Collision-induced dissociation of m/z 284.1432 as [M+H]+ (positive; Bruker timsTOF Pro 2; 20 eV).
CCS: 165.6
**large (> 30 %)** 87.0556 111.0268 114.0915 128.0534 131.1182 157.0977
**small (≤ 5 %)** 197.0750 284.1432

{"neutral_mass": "283.1354", "precursor_ion": "C13H22N3O2S+", "fragments": "157.0977 C7H13N2O2+; 131.1182 C6H15N2O+; 128.0534 C6H10NS+; 114.0915 C6H12NO+; 87.0556 C3H7N2O+", "formula": "C13H21N3O2S", "rdbe": "5", "groups": "amide; urea; thiophene", "smiles": "CC(C)C(=O)NCCNC(=O)NCCc1cccs1"}
